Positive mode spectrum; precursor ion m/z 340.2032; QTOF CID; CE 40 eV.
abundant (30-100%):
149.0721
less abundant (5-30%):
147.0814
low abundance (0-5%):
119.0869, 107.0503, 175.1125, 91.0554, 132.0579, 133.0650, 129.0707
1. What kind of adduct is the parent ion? [M+H]+
2. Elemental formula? C20H25N3O2
3. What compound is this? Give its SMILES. O(CC)c1ccc(C2CCCN2C(=O)c2[nH]nc3c2CCCC3)cc1
